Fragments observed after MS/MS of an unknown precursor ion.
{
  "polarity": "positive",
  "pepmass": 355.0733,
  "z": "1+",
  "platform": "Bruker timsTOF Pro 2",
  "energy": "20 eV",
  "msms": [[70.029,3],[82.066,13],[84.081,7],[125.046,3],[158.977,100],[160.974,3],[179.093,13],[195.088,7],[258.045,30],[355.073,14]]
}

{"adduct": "[M+H]+", "neutral_mass": "354.0650", "precursor_ion": "C15H17Cl2N4O2+", "fragments": "258.045 C12H14Cl2NO+; 195.088 C8H11N4O2+; 179.093 C8H11N4O+; 158.977 C7H5Cl2+; 125.046 C4H5N4O+; 84.081 C5H10N+; 82.066 C5H8N+", "diagnostic_ions": "84.081 = tetrahydropyridinium (piperidine type)", "formula": "C15H16Cl2N4O2", "rdbe": "9", "groups": "amide; benzene ring; piperidine; aryl chloride", "smiles": "O=C(c1c[nH]nn1)N1CCC(OCc2ccc(Cl)c(Cl)c2)CC1"}
